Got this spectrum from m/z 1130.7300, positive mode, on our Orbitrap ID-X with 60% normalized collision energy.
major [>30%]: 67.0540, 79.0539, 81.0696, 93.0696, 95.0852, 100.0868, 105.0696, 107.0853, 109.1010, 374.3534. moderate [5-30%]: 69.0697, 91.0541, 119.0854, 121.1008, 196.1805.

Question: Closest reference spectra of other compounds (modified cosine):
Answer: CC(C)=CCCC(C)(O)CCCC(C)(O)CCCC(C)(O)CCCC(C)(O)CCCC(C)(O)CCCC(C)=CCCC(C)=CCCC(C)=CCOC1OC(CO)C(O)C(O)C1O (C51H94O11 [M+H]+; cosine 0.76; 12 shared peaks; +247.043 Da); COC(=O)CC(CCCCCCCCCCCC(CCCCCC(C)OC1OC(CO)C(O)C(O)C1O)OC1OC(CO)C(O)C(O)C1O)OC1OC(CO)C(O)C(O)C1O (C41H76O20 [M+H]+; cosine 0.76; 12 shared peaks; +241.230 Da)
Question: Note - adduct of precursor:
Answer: [M+H]+
Question: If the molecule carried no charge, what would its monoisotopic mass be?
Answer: 1129.7237
Question: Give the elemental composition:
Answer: C58H103N3O18
Question: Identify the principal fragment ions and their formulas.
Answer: 196.1805 C11H22N3+; 100.0868 C4H10N3+; 69.0697 C5H9+
Question: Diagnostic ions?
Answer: 69.0697 = prenyl cation
Question: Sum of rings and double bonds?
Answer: 9
Question: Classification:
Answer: Phenylpropanoids and polyketides / Macrolides and analogues
Question: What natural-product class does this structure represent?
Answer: Polyketides / Macrolides / Macrolide lactones
Question: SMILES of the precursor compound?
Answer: C(C(C)=CCCCCCNC(N)=NC)C(C)C1OC(=O)C(C)C(O)C=CC(C)C(O)CC(O)C(C)C(O)CCC(C)C(O)CC2(O)OC(CC(OC(=O)CC(=O)O)CC(O)CC(O)C(C)C(O)C(C)=CCCC1C)CC(O)C2O
Question: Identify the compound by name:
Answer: Guanidylfungin A
Question: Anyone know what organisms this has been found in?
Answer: Streptomyces hygroscopicus
